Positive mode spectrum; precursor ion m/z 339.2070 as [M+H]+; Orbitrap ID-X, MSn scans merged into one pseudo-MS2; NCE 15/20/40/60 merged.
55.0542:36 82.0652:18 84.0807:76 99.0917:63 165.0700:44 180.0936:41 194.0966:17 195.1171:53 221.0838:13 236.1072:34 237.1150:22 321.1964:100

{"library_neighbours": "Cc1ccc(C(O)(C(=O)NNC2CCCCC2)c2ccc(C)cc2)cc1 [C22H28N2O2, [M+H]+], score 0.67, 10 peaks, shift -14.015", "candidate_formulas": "C21H26N2O2 (+0.9 ppm), C18H27FN2O3 (-2.5 ppm), C20H31ClO2 (-4.5 ppm); 15 CHNOPSFCl formulas within 5 ppm", "formula": "C21H26N2O2", "precursor_ion": "C21H27N2O2+", "neutral_losses": "H2O (water) to 321.1964", "diagnostic_ions": "84.0807 = tetrahydropyridinium (piperidine type)", "rdbe": "10", "class": "Benzenoids > Benzene and substituted derivatives > Diphenylmethanes", "smiles": "Cc1cccc(C(O)(C(=O)NN2CCCCC2)c2cccc(C)c2)c1", "name": "2-hydroxy-2,2-bis(3-methylphenyl)-N-(1-piperidinyl)acetamide"}
